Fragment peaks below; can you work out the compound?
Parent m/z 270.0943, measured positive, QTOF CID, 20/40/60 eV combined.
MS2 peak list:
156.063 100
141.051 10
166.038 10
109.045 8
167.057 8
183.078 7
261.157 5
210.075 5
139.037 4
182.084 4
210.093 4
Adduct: [M+H-CH3OH]+
Neutral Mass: 301.1126
Diagnostic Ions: 109.045 = fluorobenzyl
Formula: C14H17F2NO4
Groups: ester; amide; methoxy; benzene ring; aryl fluoride
Smiles: c1(F)ccc(F)cc1C(C)(NC(=O)C(C)OC)C(=O)OC
